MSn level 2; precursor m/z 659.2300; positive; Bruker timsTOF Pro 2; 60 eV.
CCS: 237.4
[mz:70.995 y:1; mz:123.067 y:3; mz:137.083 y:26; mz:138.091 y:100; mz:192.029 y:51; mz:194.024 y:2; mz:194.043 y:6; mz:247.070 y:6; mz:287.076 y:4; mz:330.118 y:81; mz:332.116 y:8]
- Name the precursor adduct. [2M+H]+
- What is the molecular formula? C16H16FN5S
- Which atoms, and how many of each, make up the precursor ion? C32H33F2N10S2+
- Proposed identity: 2-(4-fluorophenyl)-4-({3-methyl-5H,6H,7H,8H-[1,2,4]triazolo[4,3-a]pyrazin-7-yl}methyl)-1,3-thiazole
- Molecular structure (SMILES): Cc1nnc2n1CCN(Cc1csc(-c3ccc(F)cc3)n1)C2
